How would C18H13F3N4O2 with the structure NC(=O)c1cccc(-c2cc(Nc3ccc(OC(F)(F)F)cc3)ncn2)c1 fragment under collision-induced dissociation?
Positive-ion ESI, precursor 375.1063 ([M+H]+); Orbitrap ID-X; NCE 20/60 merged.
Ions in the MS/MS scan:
- Large (over 30%): 375.1063 [C18H14F3N4O2+]
- Medium (5 to 30%): 147.0552, 202.0476, 288.0636, 330.0852 [C17H11F3N3O+], 331.0693, 332.1009 [C17H13F3N3O+]
- Small (up to 5%): 289.1090
